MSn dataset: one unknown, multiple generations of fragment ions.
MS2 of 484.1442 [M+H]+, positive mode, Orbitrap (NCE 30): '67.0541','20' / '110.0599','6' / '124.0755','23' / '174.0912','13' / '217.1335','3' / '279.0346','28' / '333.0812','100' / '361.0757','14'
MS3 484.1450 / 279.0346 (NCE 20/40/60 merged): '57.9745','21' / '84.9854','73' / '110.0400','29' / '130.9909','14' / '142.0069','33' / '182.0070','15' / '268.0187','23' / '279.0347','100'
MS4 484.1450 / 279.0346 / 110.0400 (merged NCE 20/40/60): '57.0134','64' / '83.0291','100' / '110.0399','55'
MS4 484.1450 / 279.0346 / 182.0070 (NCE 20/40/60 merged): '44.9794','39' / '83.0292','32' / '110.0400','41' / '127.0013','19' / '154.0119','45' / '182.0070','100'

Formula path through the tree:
C23H23FN5O4S+, minus C12H15NO2 gives C11H8FN4O2S+, minus C5H3N3O2S gives C6H5FN+
Question: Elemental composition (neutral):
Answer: C23H22FN5O4S
Question: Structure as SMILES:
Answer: COc1ccc(NC(=O)C2CCN(C(=O)c3nnc(C(=O)Nc4ccc(F)cc4)s3)CC2)cc1
Question: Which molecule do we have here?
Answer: 1-{5-[(4-FLUOROPHENYL)CARBAMOYL]-1,3,4-THIADIAZOLE-2-CARBONYL}-N-(4-METHOXYPHENYL)PIPERIDINE-4-CARBOXAMIDE
